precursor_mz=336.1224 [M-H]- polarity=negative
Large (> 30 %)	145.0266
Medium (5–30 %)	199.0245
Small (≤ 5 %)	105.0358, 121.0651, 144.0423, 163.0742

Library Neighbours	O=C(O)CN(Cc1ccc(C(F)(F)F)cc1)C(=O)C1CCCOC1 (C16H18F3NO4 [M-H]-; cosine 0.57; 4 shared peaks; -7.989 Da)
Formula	C18H18F3NO2
Fragments	199.0245 C9H4F3NO-, 145.0266 C7H4F3-
Smiles	COCc1ccc(C(=O)NC(C)c2cccc(C(F)(F)F)c2)cc1
Instrument	Bruker timsTOF Pro 2
Collision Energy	60 eV
Ccs	184.0
